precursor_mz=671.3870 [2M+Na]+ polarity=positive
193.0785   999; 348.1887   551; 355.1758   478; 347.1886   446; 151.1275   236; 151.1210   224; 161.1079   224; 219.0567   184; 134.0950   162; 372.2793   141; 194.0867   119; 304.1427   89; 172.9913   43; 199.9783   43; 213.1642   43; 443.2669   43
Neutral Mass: 324.1984
Formula: C16H28N4OS
Fragments: 347.1886 C16H28N4NaOS+, 219.0567 C9H12N2NaOS+, 151.1210 C7H16N2Na+, 134.0950 C7H13NNa+
Smiles: CN(C)C(CNC(=O)NCC1(N)CCCCC1)c1cccs1
Name: 1-[(1-aminocyclohexyl)methyl]-3-[2-(dimethylamino)-2-(thiophen-2-yl)ethyl]urea
Instrument: Bruker timsTOF Pro 2
Collision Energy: 60 eV
Ccs: 263.7
